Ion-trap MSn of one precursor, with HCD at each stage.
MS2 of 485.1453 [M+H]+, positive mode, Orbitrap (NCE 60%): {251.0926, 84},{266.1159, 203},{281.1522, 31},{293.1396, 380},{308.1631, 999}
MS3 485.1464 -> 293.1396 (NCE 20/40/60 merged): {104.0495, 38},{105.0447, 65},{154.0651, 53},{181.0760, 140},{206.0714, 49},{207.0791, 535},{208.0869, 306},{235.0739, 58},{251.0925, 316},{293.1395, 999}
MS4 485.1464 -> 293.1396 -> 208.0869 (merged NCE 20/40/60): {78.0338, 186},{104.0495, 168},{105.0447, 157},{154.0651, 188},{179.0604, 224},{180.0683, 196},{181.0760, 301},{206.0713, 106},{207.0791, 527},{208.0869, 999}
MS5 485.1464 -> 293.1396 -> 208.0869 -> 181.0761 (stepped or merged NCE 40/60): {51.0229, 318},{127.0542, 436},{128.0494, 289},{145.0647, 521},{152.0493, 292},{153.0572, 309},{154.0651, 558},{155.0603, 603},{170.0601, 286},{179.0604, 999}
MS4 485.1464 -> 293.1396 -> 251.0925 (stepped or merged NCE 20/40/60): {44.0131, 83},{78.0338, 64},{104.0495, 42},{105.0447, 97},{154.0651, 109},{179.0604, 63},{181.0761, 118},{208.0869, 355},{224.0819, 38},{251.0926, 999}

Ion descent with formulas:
C24H23F2N4O3S+ -(C7H6F2O2S)-> C17H17N4O+ -(C3H6)-> C14H11N4O+
Formula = C24H22F2N4O3S
Class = Benzimidazoles / Phenylbenzimidazoles
Smiles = CC(C)NC(=O)c1ccc(-c2nc3cc(NS(=O)(=O)c4cc(F)cc(F)c4)ccc3n2C)cc1
Name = 4-[5-(3,5-DIFLUOROBENZENESULFONAMIDO)-1-METHYL-1H-1,3-BENZODIAZOL-2-YL]-N-(PROPAN-2-YL)BENZAMIDE
